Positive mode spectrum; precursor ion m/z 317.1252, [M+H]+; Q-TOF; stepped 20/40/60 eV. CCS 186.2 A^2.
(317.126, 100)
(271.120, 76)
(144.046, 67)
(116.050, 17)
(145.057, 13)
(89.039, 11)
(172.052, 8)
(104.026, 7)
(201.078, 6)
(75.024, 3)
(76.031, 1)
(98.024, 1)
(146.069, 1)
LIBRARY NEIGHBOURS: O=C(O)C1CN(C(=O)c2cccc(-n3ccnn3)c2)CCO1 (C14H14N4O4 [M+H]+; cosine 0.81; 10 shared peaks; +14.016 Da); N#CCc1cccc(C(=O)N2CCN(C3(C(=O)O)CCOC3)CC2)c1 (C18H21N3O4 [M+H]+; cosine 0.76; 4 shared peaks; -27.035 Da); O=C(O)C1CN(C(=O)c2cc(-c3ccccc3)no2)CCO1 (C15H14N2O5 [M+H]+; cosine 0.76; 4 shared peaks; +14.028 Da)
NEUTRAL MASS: 316.1172
CANDIDATE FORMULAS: C8H13F5N8 (-1.3 ppm), C15H16N4O4 (+2.4 ppm), C9H18F2N4O6 (-4.8 ppm), C17H23Cl2F (+5.8 ppm), C12H26ClO5P (-8.6 ppm); 51 CHNOPSFCl formulas within 10 ppm
FORMULA: C15H16N4O4
FRAGMENTS: 271.120 C14H15N4O2+; 172.052 C9H6N3O+; 144.046 C9H6NO+; 116.050 C8H6N+; 89.039 C7H5+
NEUTRAL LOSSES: CH2O2 (formic acid (or H2O + CO)) to 271.120
RDBE: 10
SMILES: O=C(c1ccc(-n2ccnn2)cc1)N1CCC(O)(C(=O)O)CC1
